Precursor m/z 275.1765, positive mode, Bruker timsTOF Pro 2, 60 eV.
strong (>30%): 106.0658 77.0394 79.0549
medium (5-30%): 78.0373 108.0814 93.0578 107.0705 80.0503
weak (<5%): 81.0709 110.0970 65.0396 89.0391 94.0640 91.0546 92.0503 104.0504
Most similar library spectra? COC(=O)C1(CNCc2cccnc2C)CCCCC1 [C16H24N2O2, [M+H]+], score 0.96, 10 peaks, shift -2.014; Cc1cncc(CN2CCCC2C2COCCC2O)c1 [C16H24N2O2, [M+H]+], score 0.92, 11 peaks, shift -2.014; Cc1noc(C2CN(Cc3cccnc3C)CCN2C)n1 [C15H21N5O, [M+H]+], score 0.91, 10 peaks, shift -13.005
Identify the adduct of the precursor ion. [M+H]+
Formula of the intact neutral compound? C16H22N2O2
What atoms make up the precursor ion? C16H23N2O2+
Major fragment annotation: 108.0814 C7H10N+; 106.0658 C7H8N+; 93.0578 C6H7N+; 79.0549 C6H7+; 77.0394 C6H5+
Which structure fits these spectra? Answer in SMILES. COC(=O)C12CCCC1CN(Cc1cccnc1C)C2
